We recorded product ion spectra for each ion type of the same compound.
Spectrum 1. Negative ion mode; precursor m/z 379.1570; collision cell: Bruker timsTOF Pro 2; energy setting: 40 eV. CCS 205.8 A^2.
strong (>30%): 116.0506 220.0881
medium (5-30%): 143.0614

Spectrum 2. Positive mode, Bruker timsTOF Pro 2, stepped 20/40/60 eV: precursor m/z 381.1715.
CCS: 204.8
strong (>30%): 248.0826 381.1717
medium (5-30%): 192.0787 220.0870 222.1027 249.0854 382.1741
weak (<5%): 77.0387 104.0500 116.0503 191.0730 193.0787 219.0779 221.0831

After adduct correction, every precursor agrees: 380.1643 from 379.1570 as [M-H]-, 380.1642 from 381.1715 as [M+H]+.
1. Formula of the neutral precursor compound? C24H20N4O
2. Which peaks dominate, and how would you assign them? from the [M+H]+ precursor, 248.0826 C15H10N3O+; 222.1027 C14H12N3+; 220.0870 C14H10N3+; 116.0503 C8H6N+; 104.0500 C7H6N+
3. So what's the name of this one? N-(2,3-dihydro-1H-inden-5-yl)-1-phenyl-3-(pyridin-3-yl)-1H-pyrazole-4-carboxamide
4. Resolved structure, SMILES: O=C(Nc1ccc2c(c1)CCC2)c1cn(-c2ccccc2)nc1-c1cccnc1
